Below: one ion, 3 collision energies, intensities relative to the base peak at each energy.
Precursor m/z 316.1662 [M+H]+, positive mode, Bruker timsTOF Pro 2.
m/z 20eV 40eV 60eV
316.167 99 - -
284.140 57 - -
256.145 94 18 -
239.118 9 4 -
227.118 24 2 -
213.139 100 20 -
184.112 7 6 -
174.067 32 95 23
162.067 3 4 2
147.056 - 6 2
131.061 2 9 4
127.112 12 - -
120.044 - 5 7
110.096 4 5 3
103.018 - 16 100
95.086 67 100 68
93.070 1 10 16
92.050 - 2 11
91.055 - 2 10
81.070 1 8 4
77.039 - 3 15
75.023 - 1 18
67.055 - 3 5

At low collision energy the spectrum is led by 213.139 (C14H17N2+); at high energy, 103.018 (C7H3O+) takes over.
Q: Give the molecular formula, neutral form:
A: C17H21N3O3
Q: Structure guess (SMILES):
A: COCCC1(c2nc(-c3ccc(C(N)=O)cc3)no2)CCCC1
Q: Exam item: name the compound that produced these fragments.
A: 4-{5-[1-(2-methoxyethyl)cyclopentyl]-1,2,4-oxadiazol-3-yl}benzamide
